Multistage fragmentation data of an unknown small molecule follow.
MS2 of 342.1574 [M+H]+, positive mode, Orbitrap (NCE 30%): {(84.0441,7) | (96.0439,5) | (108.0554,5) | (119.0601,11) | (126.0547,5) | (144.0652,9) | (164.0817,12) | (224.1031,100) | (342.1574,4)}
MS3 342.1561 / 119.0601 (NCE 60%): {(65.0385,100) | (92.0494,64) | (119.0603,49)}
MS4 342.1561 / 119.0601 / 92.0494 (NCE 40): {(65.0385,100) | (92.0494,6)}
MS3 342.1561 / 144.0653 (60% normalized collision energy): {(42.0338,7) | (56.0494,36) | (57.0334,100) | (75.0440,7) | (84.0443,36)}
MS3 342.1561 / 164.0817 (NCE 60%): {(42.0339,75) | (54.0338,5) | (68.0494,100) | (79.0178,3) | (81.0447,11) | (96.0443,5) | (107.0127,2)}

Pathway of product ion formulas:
C17H20N5O3+, minus C10H13N3O3 gives C7H7N2+, minus CHN gives C6H6N+
C17H20N5O3+, minus C11H10N4 gives C6H10NO3+
C17H20N5O3+, minus C9H10N2O2 gives C8H10N3O+
FORMULA: C17H19N5O3
SMILES: COC(=O)C(C)(Cn1cnc2ccccc21)NC(=O)Cn1cccn1
